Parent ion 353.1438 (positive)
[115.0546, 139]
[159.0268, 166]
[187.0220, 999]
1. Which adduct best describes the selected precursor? [M+H]+
2. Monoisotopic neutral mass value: 352.1358
3. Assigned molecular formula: C19H20N4OS
4. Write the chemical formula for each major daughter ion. 187.0220 C11H7OS+; 159.0268 C10H7S+
5. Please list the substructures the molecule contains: amide, benzene ring, piperidine, thiophene
6. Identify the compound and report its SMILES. c1cccc(-c2ccsc2C(=O)N2CCC(Cn3ccnn3)CC2)c1
7. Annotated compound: 1-(3-phenylthiophene-2-carbonyl)-4-[(1H-1,2,3-triazol-1-yl)methyl]piperidine
8. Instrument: Bruker timsTOF Pro 2
9. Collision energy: 40 eV
10. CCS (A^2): 176.6
